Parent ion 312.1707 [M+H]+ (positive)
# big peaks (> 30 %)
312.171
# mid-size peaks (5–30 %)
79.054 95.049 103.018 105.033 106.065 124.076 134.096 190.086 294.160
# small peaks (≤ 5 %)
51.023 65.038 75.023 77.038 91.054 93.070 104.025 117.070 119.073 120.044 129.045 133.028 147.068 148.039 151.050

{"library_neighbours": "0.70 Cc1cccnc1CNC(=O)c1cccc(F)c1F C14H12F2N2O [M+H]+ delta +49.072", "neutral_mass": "311.1634", "formula": "C18H21N3O2", "diagnostic_ions": "105.033 = benzoyl, 77.038 = phenyl", "smiles": "Cc1cc(C)nc(NC(=O)c2ccc(C(=O)NC(C)C)cc2)c1", "instrument": "Orbitrap ID-X, MSn scans merged into one pseudo-MS2", "collision_energy": "merged NCE 15/20/40/45/60"}
